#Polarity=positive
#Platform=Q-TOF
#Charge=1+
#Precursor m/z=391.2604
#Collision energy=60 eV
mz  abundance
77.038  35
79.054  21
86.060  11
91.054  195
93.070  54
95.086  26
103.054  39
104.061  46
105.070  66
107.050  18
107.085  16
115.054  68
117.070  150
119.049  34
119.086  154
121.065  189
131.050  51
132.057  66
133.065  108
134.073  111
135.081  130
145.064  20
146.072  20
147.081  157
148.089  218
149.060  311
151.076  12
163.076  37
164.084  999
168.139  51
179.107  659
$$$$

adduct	[M+H]+
formula	C22H34N2O4
precursor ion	C22H35N2O4+
smiles	COc1cc(C)c(C(C)NC(=O)CN2CCOC3(CCCCC3)C2)cc1OC
